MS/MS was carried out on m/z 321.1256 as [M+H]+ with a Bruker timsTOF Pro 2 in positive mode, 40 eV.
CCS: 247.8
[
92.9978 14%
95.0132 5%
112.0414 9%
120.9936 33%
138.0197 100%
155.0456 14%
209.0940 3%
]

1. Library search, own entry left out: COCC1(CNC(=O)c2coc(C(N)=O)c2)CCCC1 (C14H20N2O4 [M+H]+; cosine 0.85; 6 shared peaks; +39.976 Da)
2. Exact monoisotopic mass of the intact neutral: 320.1172
3. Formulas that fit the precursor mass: C18H21ClO3 (+1.3 ppm), C13H24ClF3OS (-1.6 ppm), C16H17FN2O4 (+3.4 ppm), C12H23ClF2O5 (-5.9 ppm); 57 CHNOPSFCl formulas within 10 ppm
4. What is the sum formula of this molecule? C16H17FN2O4
5. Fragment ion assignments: 155.0456 C6H7N2O3+, 95.0132 C5H3O2+
6. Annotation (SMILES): CCC(CNC(=O)c1coc(C(N)=O)c1)Oc1cccc(F)c1
